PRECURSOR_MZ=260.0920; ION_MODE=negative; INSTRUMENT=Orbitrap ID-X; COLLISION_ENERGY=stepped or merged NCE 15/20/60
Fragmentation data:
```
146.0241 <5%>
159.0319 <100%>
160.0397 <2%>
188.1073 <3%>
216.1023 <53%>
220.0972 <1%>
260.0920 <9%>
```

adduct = [M-H]-
candidate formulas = C15H16FNS (+2.0 ppm), C12H17F2NOS (-2.4 ppm), C14H15NO4 (-3.2 ppm), C5H14F3N7S (+3.6 ppm), C6H17ClFN5O3 (-4.3 ppm); 9 CHNOPSFCl formulas within 5 ppm
formula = C14H15NO4
smiles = CCCCC(C(=O)O)N1C(=O)c2ccccc2C1=O
